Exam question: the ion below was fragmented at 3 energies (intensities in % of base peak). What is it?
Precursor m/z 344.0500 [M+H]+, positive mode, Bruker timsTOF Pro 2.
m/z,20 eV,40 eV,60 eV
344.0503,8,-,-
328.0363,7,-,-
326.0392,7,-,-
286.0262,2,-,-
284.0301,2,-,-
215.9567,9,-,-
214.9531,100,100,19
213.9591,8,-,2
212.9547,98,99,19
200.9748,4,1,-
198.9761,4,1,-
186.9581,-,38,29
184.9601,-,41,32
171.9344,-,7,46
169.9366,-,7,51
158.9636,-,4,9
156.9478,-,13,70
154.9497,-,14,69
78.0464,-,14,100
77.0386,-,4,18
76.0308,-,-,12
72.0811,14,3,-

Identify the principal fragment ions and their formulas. 212.9547 C8H6BrO2+; 184.9601 C7H6BrO+; 169.9366 C6H3BrO+; 154.9497 C6H4Br+; 78.0464 C6H6+; 77.0386 C6H5+; 76.0308 C6H4+; 72.0811 C4H10N+
What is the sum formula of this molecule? C14H18BrNO4
Annotated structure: COc1cc(C(=O)N(CCC(=O)O)C(C)C)ccc1Br
Annotated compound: 3-[1-(4-bromo-3-methoxyphenyl)-N-(propan-2-yl)formamido]propanoic acid
